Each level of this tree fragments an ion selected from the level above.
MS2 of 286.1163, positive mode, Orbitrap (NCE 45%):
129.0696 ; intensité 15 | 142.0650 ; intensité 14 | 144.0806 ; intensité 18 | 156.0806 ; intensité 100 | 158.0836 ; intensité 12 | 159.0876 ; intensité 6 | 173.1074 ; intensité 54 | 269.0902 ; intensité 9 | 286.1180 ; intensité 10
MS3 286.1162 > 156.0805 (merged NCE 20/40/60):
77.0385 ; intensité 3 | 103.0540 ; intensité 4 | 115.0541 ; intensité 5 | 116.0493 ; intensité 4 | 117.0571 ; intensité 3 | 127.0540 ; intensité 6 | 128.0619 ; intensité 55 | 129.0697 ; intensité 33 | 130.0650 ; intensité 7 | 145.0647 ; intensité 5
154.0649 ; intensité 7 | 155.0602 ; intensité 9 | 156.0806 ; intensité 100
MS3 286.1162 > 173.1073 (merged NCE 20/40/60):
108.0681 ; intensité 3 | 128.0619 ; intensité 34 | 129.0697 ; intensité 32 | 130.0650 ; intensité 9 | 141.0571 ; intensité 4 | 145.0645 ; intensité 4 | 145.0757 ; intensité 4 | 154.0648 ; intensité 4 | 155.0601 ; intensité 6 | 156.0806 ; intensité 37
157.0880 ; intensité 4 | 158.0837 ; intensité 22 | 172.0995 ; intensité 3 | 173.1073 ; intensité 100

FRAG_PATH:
C13H15F3N3O+ -(C2H5F3N2O)-> C11H10N+
C13H15F3N3O+ -(C2H2F3NO)-> C11H13N2+
Question: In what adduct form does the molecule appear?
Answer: [M+H]+
Question: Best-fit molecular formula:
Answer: C13H14F3N3O
Question: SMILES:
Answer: Nc1cc2c(cc1N)C1CC2CN(C(=O)C(F)(F)F)C1
